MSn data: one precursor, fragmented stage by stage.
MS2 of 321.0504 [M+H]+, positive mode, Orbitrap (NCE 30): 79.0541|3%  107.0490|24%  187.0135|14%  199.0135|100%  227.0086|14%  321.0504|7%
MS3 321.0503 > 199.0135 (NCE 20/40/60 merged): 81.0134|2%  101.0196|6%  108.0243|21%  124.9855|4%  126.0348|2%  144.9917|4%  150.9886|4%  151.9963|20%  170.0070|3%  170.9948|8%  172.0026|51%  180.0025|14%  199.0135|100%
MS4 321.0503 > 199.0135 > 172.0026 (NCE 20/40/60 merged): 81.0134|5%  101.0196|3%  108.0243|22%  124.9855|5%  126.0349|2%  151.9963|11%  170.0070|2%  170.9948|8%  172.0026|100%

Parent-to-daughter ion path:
C15H11F2N2O2S+ -(C7H6O2)-> C8H5F2N2S+ -(CHN)-> C7H4F2NS+
Formula	C15H10F2N2O2S
Smiles	C(=O)(COc1ccccc1)Nc1nc2c(F)cc(F)cc2s1
